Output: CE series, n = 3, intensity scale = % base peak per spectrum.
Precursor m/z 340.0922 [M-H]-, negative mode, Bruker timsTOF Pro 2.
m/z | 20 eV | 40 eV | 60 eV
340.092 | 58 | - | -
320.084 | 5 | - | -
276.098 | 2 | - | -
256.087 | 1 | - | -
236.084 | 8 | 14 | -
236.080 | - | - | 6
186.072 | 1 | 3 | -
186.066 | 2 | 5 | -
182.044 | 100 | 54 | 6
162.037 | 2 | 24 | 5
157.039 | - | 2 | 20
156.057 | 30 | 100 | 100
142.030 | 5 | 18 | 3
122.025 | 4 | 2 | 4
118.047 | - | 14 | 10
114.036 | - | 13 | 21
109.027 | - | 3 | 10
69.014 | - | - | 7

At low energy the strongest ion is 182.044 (C6H7F3NO2-), but at high energy 156.057 (C9H6N3-) outgrows it.
Q: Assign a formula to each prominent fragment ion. 182.044 C6H7F3NO2-, 162.037 C6H6F2NO2-, 157.039 C9H5N2O-, 156.057 C9H6N3-, 142.030 C9H4NO-, 118.047 C5H6F2N-, 109.027 C4H4F3-
What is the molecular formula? C15H14F3N3O3
Connectivity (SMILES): O=C(O)C1CN(C(=O)Cc2cn3ccccc3n2)CC1C(F)(F)F
